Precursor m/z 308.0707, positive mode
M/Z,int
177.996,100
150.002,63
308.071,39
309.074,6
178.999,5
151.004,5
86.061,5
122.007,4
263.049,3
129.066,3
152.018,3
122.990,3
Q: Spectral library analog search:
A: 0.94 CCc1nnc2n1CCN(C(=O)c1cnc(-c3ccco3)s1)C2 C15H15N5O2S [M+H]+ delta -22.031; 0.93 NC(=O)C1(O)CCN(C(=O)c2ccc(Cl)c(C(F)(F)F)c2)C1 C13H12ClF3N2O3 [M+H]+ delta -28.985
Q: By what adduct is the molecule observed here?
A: [M+H]+
Q: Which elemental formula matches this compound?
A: C13H13N3O4S
Q: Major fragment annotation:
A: 263.049 C12H11N2O3S+, 177.996 C8H4NO2S+, 150.002 C7H4NOS+, 122.007 C6H4NS+, 86.061 C4H8NO+
Q: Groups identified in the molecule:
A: amide, morpholine, furan, thiazole
Q: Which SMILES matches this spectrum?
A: NC(=O)C1CN(C(=O)c2cnc(-c3ccco3)s2)CCO1
Q: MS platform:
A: Bruker timsTOF Pro 2
Q: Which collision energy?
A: 20/40/60 eV combined
Q: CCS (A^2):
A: 165.9
